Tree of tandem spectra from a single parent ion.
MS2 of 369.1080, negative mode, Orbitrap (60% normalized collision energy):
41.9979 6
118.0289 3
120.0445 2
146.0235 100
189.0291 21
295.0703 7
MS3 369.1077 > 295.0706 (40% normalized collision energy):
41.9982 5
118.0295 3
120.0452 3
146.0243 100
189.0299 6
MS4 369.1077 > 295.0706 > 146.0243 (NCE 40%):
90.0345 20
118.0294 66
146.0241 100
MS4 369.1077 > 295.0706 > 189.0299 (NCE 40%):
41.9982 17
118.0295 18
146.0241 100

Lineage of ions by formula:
C19H17N2O6- -(C3H6O2)-> C16H11N2O4- -(C8H7NO2)-> C8H4NO2-
adduct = [M-H]-
formula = C19H18N2O6
class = Organic acids and derivatives > Carboxylic acids and derivatives
smiles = COc1ccc(OC)c2[nH]c(C(=O)NC(C(=O)O)c3ccc(O)cc3)cc12
